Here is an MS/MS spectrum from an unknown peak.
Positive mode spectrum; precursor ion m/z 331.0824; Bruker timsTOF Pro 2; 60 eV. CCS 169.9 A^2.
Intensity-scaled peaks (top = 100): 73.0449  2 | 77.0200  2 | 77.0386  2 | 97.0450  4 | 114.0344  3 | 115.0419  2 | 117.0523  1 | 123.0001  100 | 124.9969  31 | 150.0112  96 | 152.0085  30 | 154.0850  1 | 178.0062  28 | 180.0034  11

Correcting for [M+H]+, the parent compound comes out at 331.0824 - 1.0073 = 330.0751 Da.
Elemental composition C15H14ClF3N2O (+1.4 ppm, RDBE 8), picked from 84 formulas within 10 ppm.
Interpreting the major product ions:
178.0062 C9H5ClNO+, loss of C6H10F3N
97.0450 C6H6F+, loss of C9H9ClF2N2O
Bond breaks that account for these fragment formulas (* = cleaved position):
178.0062 *C(=O)c1[nH]c2ccccc2c1Cl
Confirmed: O=C(c1[nH]c2ccccc2c1Cl)N1CC(CCC(F)(F)F)C1 (C15H14ClF3N2O).
